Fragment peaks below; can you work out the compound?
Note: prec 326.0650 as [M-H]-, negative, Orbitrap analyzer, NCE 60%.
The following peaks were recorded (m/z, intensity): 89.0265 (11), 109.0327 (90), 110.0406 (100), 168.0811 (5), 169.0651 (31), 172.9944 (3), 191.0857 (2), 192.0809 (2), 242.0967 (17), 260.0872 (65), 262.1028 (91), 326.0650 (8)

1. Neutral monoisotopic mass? 327.0729
2. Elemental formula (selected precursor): C18H13FNO2S-
3. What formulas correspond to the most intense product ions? 110.0406 C6H5FN-, 89.0265 C6H3N-
4. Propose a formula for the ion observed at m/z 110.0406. C6H5FN-
5. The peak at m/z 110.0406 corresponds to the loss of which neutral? C12H8O2S
6. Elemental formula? C18H14FNO2S
7. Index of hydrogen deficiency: 12
8. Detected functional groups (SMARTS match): aniline nitrogen; sulfonamide; benzene ring; aryl fluoride
9. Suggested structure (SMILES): O=S(=O)(Nc1cccc(F)c1)c1ccc(-c2ccccc2)cc1
